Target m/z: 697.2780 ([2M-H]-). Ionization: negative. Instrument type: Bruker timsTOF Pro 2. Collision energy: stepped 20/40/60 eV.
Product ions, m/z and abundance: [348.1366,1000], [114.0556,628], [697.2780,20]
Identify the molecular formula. C20H19N3O3. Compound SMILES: N#Cc1ccccc1-c1ccc(CNC(=O)N2CCC(C(=O)O)C2)cc1.
